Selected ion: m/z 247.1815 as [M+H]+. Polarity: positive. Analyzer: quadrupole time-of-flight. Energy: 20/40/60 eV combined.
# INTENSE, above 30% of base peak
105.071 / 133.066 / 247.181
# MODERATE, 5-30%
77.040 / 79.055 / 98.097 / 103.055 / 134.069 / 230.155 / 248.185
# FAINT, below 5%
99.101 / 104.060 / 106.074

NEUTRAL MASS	246.1732
PRECURSOR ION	C15H23N2O+
FRAGMENTS	230.155 C15H20NO+, 133.066 C9H9O+, 105.071 C8H9+, 103.055 C8H7+, 98.097 C6H12N+, 79.055 C6H7+, 77.040 C6H5+
NEUTRAL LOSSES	H3N (ammonia) to 230.155
DIAGNOSTIC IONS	77.040 = phenyl
FORMULA	C15H22N2O
RDBE	6
GROUPS	amide, secondary amine, benzene ring, piperidine
SMILES	Cc1ccc(C)c(C(=O)NC2CNCCC2C)c1
